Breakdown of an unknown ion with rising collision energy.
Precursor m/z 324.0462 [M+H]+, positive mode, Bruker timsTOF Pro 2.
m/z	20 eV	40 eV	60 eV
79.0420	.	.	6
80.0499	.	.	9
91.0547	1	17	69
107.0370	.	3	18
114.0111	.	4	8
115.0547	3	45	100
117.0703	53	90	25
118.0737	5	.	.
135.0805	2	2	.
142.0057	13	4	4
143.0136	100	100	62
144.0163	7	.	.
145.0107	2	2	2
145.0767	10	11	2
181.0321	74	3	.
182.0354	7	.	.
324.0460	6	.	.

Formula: C15H14ClNO3S. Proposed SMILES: O=S(=O)(Nc1c(O)cccc1Cl)c1ccc2c(c1)CCC2.
